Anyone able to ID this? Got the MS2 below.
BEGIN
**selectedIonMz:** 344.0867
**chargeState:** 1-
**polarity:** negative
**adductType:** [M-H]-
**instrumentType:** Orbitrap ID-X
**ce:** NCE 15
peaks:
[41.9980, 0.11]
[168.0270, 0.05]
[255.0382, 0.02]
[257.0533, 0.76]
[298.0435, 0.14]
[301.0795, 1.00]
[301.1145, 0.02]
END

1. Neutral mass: 345.0936
2. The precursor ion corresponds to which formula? C14H13F3N3O4-
3. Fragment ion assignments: 301.0795 C13H12F3N2O3-; 298.0435 C12H7F3N3O3-; 41.9980 CNO-
4. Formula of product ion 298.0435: C12H7F3N3O3-
5. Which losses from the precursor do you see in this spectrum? CHNO (isocyanic acid) to 301.0795, C2H6O (ethanol) to 298.0435
6. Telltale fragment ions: 41.9980 = cyanate
7. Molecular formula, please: C14H14F3N3O4
8. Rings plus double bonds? 8
9. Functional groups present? imide, urea, carbamate, benzene ring, trifluoromethyl
10. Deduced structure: O=C1N(c2ccc(C)cc2)C(=O)NC1(NC(=O)OCC)C(F)(F)F
11. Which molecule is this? ethyl N-[1-(4-methylphenyl)-2,5-dioxo-4-(trifluoromethyl)imidazolidin-4-yl]carbamate
